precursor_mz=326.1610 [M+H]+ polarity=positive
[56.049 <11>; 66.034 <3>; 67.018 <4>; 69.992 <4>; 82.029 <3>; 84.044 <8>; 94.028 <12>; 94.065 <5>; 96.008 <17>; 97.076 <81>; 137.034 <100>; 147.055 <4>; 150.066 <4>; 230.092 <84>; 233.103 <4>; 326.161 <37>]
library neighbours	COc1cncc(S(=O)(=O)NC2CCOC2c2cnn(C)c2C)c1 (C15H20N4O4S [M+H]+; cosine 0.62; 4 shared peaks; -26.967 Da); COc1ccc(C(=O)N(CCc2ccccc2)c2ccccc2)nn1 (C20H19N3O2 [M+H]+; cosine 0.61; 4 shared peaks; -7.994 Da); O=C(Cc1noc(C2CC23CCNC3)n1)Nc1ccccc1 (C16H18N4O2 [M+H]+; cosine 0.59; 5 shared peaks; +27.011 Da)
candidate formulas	C17H19N5O2 (-0.5 ppm), C9H21ClFN9O (-1.3 ppm), C9H23N7O4S (+1.5 ppm); 15 CHNOPSFCl formulas within 5 ppm
formula	C17H19N5O2
fragments	230.092 C12H12N3O2+; 150.066 C7H8N3O+; 137.034 C6H5N2O2+; 97.076 C5H9N2+; 94.065 C6H8N+; 94.028 C5H4NO+; 84.044 C4H6NO+; 56.049 C3H6N+
name	4-(1,3-dimethyl-1H-pyrazol-4-yl)-6-methyl-2-oxo-N-phenyl-1,2,3,4-tetrahydro-5-pyrimidinecarboxamide
smiles	CC1=C(C(=O)Nc2ccccc2)C(c2cn(C)nc2C)NC(=O)N1
instrument	Orbitrap ID-X, MSn scans merged into one pseudo-MS2
collision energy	merged NCE 20/30/40/60
